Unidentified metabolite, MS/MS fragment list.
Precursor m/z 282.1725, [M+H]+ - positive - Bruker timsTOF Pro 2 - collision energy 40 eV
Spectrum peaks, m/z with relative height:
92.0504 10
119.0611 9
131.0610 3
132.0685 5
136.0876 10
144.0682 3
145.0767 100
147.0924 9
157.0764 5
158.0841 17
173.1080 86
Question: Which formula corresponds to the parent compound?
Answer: C16H19N5
Question: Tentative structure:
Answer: CCn1c(C(C)Nc2ncc(C)cn2)nc2ccccc21
